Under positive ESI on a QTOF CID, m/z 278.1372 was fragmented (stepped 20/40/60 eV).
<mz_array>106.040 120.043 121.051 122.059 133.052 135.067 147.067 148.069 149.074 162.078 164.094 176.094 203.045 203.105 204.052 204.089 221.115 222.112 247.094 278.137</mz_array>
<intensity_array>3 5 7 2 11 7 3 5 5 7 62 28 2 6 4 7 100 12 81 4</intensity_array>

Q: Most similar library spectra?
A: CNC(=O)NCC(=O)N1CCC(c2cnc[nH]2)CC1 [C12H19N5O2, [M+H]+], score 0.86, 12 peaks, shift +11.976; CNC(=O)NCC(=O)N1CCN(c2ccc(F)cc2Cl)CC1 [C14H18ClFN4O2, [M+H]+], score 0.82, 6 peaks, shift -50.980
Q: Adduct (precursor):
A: [M+H]+
Q: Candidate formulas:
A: C16H20FNS (-0.5 ppm), C13H18F3NO2 (+3.5 ppm), C11H15N7O2 (+4.3 ppm), C8H16F5N5 (-9.6 ppm); 18 CHNOPSFCl formulas within 10 ppm
Q: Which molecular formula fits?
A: C11H15N7O2
Q: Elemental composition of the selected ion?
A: C11H16N7O2+
Q: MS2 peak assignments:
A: 247.094 C10H11N6O2+; 222.112 C8H12N7O+; 221.115 C9H13N6O+; 204.089 C9H10N5O+; 176.094 C8H10N5+; 164.094 C7H10N5+; 162.078 C7H8N5+; 133.052 C6H5N4+
Q: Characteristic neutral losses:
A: CH5N (methylamine) to 247.094
Q: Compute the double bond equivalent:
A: 8
Q: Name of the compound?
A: 1-{2-[6-(dimethylamino)-9H-purin-9-yl]acetyl}-3-methylurea
Q: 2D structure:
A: CNC(=O)NC(=O)Cn1cnc2c(N(C)C)ncnc21
